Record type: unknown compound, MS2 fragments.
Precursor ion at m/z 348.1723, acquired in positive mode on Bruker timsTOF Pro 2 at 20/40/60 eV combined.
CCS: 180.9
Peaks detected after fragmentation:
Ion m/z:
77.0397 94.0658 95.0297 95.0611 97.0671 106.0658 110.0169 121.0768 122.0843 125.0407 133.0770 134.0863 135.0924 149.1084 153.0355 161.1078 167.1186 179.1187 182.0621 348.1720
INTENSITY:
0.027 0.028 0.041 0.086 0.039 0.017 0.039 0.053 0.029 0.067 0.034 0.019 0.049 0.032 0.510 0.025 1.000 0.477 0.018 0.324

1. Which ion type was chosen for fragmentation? [M+H]+
2. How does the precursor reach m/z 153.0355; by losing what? C10H17N3O
3. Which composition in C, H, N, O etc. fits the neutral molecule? C18H22FN3O3
4. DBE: 9
5. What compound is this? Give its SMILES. C1(CNC(=O)c2cccc(OC)c2F)CCCOC1c1ccnn1C
